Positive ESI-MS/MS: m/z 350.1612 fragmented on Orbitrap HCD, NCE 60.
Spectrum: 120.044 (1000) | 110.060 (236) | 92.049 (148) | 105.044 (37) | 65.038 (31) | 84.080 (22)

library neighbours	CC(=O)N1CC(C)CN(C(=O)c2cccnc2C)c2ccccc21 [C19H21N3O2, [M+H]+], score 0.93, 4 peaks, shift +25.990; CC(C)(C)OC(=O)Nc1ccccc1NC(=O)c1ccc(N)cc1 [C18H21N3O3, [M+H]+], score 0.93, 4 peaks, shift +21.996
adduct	[M+H]+
formula	C19H19N5O2
rdbe	13
groups	amide, pyridine, piperidine
smiles	Cc1ccc(C(=O)N2CCCCC2c2nc(-c3cccnc3)no2)cn1
